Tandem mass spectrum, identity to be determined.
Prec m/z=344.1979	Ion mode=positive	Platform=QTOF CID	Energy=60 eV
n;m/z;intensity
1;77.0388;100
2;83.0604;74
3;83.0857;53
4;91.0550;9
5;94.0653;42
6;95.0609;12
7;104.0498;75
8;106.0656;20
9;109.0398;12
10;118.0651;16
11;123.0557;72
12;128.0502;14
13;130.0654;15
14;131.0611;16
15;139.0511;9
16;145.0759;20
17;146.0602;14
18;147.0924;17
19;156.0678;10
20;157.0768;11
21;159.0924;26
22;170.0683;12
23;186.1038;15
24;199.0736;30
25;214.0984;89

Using [M+H]+, the arithmetic 344.1979 - 1.0073 gives 343.1906 Da for M.
formula_candidates=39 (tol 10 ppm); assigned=C19H25N3O3; error=+3.0 ppm; rdbe=9
Major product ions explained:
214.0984 C12H12N3O+, loss of C7H14O2
159.0924 C10H11N2+, loss of C9H15NO3
145.0759 C9H9N2+, loss of C10H17NO3
106.0656 C7H8N+, loss of C12H18N2O3
104.0498 C7H6N+, loss of C12H20N2O3
94.0653 C6H8N+, loss of C13H18N2O3
83.0857 C6H11+, loss of C13H15N3O3
83.0604 C4H7N2+, loss of C15H19NO3
77.0388 C6H5+, loss of C13H21N3O3; phenyl
Annotated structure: 2-(cyclohexyloxy)-N-(1,5-dimethyl-3-oxo-2-phenyl-2,3-dihydro-1H-pyrazol-4-yl)acetamide (C19H25N3O3), Cc1c(NC(=O)COC2CCCCC2)c(=O)n(-c2ccccc2)n1C
